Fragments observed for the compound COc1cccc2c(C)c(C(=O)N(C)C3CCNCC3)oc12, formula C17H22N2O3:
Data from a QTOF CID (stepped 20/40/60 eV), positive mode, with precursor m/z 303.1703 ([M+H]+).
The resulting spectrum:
# above 30% of base peak
84.0821 [C5H10N+],220.0978 [C12H14NO3+],303.1713 [C17H23N2O3+],189.0556 [C11H9O3+]
# 5-30%
133.0657 [C9H9O+],103.0554 [C8H7+],118.0421 [C8H6O+],148.0531 [C9H8O2+]
# below 5%
174.0320,90.0480,77.0395 [C6H5+],82.0668 [C5H8N+],163.0767 [C10H11O2+]
Collision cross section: 178.6
